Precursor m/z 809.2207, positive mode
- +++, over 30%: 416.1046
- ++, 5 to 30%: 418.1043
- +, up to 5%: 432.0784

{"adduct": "[2M+Na]+", "formula": "C21H19N3O3S", "precursor_ion": "C42H38N6NaO6S2+", "instrument": "Bruker timsTOF Pro 2", "collision_energy": "stepped 20/40/60 eV", "ccs": "272.7"}
